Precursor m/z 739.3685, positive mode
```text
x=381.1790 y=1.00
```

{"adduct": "[2M+Na]+", "neutral_mass": "358.1893", "formula": "C20H26N2O4", "precursor_ion": "C40H52N4NaO8+", "fragments": "381.1790 C20H26N2NaO4+", "instrument": "Bruker timsTOF Pro 2", "collision_energy": "20 eV", "ccs": "255.6"}
